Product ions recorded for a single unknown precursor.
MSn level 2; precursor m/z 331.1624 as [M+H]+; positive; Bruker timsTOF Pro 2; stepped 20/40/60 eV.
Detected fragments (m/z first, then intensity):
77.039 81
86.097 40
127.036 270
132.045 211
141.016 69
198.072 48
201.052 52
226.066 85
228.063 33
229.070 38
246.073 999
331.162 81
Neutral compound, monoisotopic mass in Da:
330.1544
Report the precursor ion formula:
C19H21F2N2O+
Propose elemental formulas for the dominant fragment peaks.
246.073 C14H10F2NO+; 132.045 C8H6NO+; 127.036 C7H5F2+
Peak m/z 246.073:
C14H10F2NO+
Can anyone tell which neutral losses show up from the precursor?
C5H11N (piperidine) to 246.073
Do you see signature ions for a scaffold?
77.039 = phenyl
What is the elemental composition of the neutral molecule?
C19H20F2N2O
Total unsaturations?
10
Groups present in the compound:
amide, aniline nitrogen, benzene ring, piperidine, aryl fluoride
Top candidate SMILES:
O=C(c1ccccc1NCc1cc(F)cc(F)c1)N1CCCCC1
